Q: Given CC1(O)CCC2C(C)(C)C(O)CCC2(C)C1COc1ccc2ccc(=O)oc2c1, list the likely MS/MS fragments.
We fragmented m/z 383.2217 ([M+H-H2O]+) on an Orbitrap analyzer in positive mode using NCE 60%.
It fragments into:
strong (>30%): 163.0387
medium (5-30%): 105.0697 107.0851 119.0490 119.0849
